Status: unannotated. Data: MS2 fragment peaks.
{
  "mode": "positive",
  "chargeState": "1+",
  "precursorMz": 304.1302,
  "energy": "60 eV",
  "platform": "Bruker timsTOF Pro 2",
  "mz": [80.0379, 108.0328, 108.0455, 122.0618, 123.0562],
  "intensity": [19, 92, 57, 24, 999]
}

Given [M+H]+, one obtains M = 304.1302 - 1.0073 = 303.1229 Da.
37 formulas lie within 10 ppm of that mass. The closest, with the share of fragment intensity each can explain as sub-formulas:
C12H18FN3O5 -0.4 ppm, 100%
C15H17N3O4 +3.4 ppm, 100%
C13H14FN7O -4.8 ppm, 100%
C10H18ClN7O2 +6.2 ppm, 100%
C15H18ClN5 -7.1 ppm, 100%
The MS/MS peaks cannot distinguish C15H17N3O4 from C15H18ClN5. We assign C15H17N3O4 (+3.4 ppm error, RDBE 9).
The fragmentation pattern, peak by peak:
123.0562 C6H7N2O+, loss of C9H11NO3
108.0455 C6H6NO+, loss of C9H12N2O3
108.0328 C5H4N2O+, loss of C10H14NO3
These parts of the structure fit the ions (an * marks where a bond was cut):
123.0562 *C(=O)c1cc(CC)[nH]n1
108.0328 *Cc1cc(C(*)=O)n[nH]1
Confirmed: CCc1cc(C(=O)N(C)c2ccc(OCC(=O)O)cc2)n[nH]1 (C15H17N3O4).
